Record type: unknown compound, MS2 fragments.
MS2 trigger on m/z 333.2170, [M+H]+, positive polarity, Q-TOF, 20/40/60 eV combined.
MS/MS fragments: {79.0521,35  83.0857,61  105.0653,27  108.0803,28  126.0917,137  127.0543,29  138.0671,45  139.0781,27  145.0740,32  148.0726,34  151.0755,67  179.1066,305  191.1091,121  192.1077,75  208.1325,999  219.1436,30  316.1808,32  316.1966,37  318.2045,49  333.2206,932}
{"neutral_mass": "332.2100", "precursor_ion": "C19H29N2O3+", "formula": "C19H28N2O3", "smiles": "COc1cc(OC)cc(C2CCN(C(=O)C3CCCC(N)C3)C2)c1"}
